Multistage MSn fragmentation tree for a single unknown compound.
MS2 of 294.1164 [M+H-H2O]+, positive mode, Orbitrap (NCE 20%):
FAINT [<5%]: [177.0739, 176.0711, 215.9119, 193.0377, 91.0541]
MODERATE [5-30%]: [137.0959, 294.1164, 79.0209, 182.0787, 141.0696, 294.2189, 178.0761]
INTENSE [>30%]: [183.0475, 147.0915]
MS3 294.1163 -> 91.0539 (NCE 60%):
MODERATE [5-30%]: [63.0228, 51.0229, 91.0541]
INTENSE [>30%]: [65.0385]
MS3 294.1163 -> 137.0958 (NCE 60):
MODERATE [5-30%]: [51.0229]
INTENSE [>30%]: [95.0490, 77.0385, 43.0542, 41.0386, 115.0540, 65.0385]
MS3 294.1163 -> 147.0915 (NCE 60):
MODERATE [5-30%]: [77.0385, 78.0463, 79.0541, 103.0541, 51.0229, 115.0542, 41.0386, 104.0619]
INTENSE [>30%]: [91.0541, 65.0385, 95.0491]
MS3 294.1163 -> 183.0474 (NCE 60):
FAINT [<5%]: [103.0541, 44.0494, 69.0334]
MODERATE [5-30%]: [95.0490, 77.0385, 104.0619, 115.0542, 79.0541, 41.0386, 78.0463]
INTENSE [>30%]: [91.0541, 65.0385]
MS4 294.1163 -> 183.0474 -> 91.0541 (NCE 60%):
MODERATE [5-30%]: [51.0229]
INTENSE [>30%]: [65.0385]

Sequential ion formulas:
C15H20NO3S+ -(C6H9NO)-> C9H11O2S+
1. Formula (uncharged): C15H21NO4S
2. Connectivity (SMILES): CC(C)c1ccc(S(=O)(=O)NC2CCC(C(=O)O)C2)cc1
